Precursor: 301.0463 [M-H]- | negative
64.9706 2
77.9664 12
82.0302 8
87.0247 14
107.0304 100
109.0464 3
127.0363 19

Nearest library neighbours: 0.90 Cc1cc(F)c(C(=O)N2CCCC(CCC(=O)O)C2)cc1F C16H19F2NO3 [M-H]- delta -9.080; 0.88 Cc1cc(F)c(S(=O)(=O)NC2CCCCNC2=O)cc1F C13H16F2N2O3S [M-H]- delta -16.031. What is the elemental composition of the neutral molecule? C12H12F2N2O3S. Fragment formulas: 127.0363 C7H5F2-, 107.0304 C7H4F-, 77.9664 NO2S-. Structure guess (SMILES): Cc1cc(F)c(S(=O)(=O)NCc2ocnc2C)cc1F. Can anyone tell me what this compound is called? 2,5-difluoro-4-methyl-N-[(4-methyl-1,3-oxazol-5-yl)methyl]benzene-1-sulfonamide. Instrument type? Bruker timsTOF Pro 2. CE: 60 eV. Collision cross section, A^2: 162.2.
